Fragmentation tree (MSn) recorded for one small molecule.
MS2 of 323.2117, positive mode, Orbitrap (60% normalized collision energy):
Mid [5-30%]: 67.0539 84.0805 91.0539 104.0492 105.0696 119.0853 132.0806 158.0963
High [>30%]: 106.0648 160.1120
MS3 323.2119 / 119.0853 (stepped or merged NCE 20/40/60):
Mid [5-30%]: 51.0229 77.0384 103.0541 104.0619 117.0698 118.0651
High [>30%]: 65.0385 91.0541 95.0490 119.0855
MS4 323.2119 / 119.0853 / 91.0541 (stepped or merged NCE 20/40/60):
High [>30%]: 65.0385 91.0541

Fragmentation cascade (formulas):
C21H27N2O+, minus C12H16N2O gives C9H11+, minus C2H4 gives C7H7+
adduct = [M+H]+
formula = C21H26N2O
smiles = Cc1ccccc1CCC(=O)NCC1CCCN1c1ccccc1
